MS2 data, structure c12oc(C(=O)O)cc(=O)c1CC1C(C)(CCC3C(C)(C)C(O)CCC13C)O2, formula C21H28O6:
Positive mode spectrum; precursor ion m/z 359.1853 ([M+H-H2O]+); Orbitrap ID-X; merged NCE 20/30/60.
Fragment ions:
30-100%: 169.013 / 175.148 / 190.172 / 359.186. 5-30%: 55.018 / 68.997 / 93.070 / 95.085 / 99.007 / 105.070 / 107.085 / 109.101 / 119.085 / 121.101 / 135.117 / 141.018 / 191.179 / 197.045 / 211.060 / 263.092.
